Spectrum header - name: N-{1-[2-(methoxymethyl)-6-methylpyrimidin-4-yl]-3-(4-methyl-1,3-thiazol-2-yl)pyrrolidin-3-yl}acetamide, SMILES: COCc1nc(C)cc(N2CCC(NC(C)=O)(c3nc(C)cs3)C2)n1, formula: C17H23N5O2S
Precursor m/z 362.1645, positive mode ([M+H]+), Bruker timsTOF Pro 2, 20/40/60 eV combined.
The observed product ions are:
mz=107.0605 int=0.062 = C6H7N2+,
mz=138.0377 int=0.058 = C7H8NS+,
mz=165.0486 int=0.150 = C8H9N2S+,
mz=189.0484 int=0.060 = C10H9N2S+,
mz=270.0935 int=0.076,
mz=271.1010 int=0.207 = C14H15N4S+,
mz=303.1276 int=0.272 = C15H19N4OS+,
mz=362.1648 int=1.000 = C17H24N5O2S+
